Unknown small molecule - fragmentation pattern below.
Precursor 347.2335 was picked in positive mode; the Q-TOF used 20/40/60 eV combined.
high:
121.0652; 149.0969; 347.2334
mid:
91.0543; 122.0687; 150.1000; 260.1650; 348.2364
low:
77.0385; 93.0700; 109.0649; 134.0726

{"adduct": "[M+H]+", "neutral_losses": "C4H9NO (morpholine) to 260.1650", "formula": "C20H30N2O3", "groups": "amide, methoxy, tertiary amine, benzene ring, piperidine, morpholine", "smiles": "COc1ccc(C(C)CN2CCC(C(=O)N3CCOCC3)CC2)cc1"}
